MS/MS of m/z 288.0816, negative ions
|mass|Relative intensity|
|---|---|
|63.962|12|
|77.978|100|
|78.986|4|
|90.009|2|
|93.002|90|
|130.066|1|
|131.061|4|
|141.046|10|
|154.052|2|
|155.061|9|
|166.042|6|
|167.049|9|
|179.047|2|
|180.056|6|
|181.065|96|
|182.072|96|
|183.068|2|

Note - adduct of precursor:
[M-H]-
Neutral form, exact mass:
289.0885
Candidate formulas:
C14H15N3O2S (+1.3 ppm), C8H18Cl2FN5O (+5.6 ppm), C16H16ClNO2 (+6.6 ppm), C14H12FN3O3 (+9.0 ppm), C11H17Cl2N5 (+9.6 ppm); 42 CHNOPSFCl formulas within 10 ppm
Top-ranked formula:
C14H15N3O2S
What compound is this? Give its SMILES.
Cc1cccc2c(NCCS(C)(=O)=O)c(C#N)cnc12
MS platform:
Bruker timsTOF Pro 2
CE:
60 eV
Collision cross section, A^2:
164.6
